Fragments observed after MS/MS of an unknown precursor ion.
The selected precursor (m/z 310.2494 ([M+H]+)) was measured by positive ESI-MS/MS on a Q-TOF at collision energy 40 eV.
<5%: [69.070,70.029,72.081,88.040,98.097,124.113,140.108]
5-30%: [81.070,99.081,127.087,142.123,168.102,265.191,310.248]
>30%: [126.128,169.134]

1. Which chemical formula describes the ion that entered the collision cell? C17H32N3O2+
2. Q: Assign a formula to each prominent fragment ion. 169.134 C9H17N2O+; 127.087 C6H11N2O+; 126.128 C8H16N+
3. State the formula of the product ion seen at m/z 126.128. C8H16N+
4. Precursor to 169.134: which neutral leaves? C8H15NO
5. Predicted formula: C17H31N3O2
6. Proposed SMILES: CCN1CCC(NC(=O)N2CCOC3(CCCC3)C2)CC1C
